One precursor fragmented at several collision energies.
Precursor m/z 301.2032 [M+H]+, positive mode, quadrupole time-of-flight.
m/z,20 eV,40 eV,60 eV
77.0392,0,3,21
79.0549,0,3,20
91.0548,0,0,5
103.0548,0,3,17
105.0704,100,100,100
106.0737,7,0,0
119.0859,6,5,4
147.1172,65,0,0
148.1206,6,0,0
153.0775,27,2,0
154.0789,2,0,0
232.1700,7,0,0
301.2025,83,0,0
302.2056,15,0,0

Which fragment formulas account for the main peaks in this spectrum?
153.0775 C6H9N4O+, 147.1172 C11H15+, 105.0704 C8H9+, 103.0548 C8H7+, 79.0549 C6H7+, 77.0392 C6H5+
Suggest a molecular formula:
C17H24N4O
Annotation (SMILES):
CC(C)Cc1ccccc1CN1CCOCC1c1nc[nH]n1
Name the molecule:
4-{[2-(2-methylpropyl)phenyl]methyl}-3-(1H-1,2,4-triazol-3-yl)morpholine
